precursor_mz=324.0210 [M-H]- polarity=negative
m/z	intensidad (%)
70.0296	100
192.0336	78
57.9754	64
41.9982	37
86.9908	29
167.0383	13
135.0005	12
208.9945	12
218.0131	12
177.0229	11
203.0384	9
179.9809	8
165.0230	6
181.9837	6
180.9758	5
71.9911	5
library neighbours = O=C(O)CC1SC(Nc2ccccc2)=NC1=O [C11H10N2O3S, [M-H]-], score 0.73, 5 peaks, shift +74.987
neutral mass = 325.0288
candidate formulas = C9H2F3N9O2 (-0.2 ppm), C10H16Cl2F3NOS (+0.3 ppm), C13H12ClN3O3S (-1.6 ppm); 48 CHNOPSFCl formulas within 5 ppm
formula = C13H12ClN3O3S
smiles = CC(=NNC1=NC(=O)C(CC(=O)O)S1)c1ccc(Cl)cc1
instrument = Orbitrap ID-X
collision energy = 60% (normalized)
